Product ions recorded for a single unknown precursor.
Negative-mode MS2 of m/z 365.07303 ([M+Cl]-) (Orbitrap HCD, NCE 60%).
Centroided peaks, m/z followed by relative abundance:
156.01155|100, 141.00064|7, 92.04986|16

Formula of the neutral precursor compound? C17H18N2O3S. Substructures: lactam; sulfonamide; benzene ring. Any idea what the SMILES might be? O=C1CC(CNS(=O)(=O)c2ccccc2)CN1c1ccccc1.
